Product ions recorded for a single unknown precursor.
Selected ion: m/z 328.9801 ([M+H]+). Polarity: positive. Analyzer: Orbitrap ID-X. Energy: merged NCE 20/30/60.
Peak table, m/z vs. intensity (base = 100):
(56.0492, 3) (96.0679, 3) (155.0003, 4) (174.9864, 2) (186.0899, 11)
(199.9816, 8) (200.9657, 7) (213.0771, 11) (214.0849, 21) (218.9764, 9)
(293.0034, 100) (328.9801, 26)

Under [M+H]+, neutral M equals 328.9801 - 1.0073 = 327.9728 Da.
Elemental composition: C11H10BrClN4O, +0.5 ppm, RDBE 8.
Sub-formulas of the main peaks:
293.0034 C11H10BrN4O+, loss of hydrogen chloride (ClH)
214.0849 C11H10N4O+, loss of BrClH
213.0771 C11H9N4O+, loss of BrClH2
199.9816 C6H7BrN3+, loss of C5H4ClNO
186.0899 C10H10N4+, loss of CHBrClO
Explained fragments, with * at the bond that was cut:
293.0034 *c1ncccc1NC(=O)c1nn(C)c(C)c1Br
214.0849 *c1ncccc1NC(=O)c1nn(C)c(C)c1*
213.0771 *c1ncccc1NC(=O)c1nn(C)c(C)c1*
Record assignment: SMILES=Cc1c(Br)c(C(=O)Nc2cccnc2Cl)nn1C; formula=C11H10BrClN4O
